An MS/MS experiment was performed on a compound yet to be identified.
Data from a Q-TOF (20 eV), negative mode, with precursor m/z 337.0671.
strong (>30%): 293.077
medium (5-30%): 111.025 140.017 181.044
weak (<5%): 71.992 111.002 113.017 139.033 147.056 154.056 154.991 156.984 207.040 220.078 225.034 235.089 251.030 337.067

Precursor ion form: [M-H]-. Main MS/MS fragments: 293.077 C14H14FN2O2S-, 225.034 C9H9N2O3S-, 181.044 C8H9N2OS-, 111.025 C6H4FO-. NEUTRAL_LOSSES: CO2 (carbon dioxide) to 293.077. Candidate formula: C15H15FN2O4S. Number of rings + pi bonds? 9. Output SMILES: s1cc(C(=O)O)nc1CNC(=O)C(C)(C)Oc1ccc(F)cc1.
